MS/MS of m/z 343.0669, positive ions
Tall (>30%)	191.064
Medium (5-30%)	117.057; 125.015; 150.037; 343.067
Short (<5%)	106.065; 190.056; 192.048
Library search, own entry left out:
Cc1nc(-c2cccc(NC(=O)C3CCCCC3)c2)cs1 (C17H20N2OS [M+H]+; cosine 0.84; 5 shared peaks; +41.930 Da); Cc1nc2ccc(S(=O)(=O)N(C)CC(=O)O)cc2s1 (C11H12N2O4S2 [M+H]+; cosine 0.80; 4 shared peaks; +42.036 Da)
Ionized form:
[M+H]+
Anyone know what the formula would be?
C18H15ClN2OS
Identify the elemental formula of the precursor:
C18H16ClN2OS+
Formula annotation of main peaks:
191.064 C10H11N2S+; 125.015 C7H6Cl+; 117.057 C8H7N+
Class-specific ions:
125.015 = chlorobenzyl
Give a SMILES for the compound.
Cc1nc(-c2cccc(NC(=O)Cc3ccc(Cl)cc3)c2)cs1
Instrument:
Orbitrap ID-X
Energy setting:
NCE 45
